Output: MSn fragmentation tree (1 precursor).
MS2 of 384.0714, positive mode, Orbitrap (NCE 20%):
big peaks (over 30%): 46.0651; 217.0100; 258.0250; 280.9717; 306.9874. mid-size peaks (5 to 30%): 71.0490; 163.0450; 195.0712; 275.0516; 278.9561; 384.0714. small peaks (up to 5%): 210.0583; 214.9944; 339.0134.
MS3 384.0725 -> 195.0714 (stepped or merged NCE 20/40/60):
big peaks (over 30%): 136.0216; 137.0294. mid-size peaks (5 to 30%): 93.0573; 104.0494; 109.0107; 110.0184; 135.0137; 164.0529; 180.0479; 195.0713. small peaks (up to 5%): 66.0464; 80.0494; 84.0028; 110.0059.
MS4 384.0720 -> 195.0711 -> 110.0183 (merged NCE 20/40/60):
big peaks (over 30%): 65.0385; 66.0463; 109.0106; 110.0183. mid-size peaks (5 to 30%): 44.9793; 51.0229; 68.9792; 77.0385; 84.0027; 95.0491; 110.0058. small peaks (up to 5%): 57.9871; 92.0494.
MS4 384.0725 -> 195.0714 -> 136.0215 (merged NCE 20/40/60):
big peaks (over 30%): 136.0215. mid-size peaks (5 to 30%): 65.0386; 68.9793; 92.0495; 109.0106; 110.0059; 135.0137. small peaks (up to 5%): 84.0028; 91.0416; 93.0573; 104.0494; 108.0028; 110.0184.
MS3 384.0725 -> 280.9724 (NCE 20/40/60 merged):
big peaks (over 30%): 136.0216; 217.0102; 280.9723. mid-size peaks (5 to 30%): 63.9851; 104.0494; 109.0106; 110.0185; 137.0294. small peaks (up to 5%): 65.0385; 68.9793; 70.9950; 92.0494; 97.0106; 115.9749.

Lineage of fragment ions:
C12H22N3O5S3+ -(C5H13NO)-> C7H9N2O4S3+
Adduct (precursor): [M+H]+. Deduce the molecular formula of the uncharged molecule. C12H21N3O5S3. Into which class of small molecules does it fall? Organoheterocyclic compounds > Thienothiazines. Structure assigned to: Brinzolamide. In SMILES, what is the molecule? CCNC1CN(CCCOC)S(=O)(=O)c2sc(S(N)(=O)=O)cc21.
